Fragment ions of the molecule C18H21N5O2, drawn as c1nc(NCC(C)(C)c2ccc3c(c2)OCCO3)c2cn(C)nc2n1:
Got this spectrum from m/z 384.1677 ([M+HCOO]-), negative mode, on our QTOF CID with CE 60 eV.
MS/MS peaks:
91.0298   15
105.0315   16
107.0478   17
119.0463   18
121.0655   100 = C8H9O-
146.0485   16 = C6H4N5-
147.0804   31 = C10H11O-
149.0615   14 = C9H9O2-
162.0775   17
Collision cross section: 262.8
